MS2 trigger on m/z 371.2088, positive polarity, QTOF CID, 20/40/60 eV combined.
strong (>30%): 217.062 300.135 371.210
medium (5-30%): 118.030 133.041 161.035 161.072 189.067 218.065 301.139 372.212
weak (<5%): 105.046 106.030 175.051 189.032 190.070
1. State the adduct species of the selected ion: [M+H]+
2. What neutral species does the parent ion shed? C4H9N (pyrrolidine) to 300.135
3. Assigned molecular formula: C20H26N4O3
4. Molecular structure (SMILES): CCn1c(=O)[nH]c2cc(C(=O)N3CCCC(N4CCCC4)C3)ccc2c1=O
